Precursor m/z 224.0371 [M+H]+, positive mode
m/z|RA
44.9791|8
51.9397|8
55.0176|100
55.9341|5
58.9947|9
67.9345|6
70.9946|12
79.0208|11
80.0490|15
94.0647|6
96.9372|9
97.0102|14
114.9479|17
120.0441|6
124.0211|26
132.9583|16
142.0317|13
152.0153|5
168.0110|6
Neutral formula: C10H9NO3S
Top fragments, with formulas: 142.0317 C6H8NOS+, 124.0211 C6H6NS+, 70.9946 C3H3S+, 58.9947 C2H3S+, 55.0176 C3H3O+
MS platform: Orbitrap ID-X
Energy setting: NCE 60
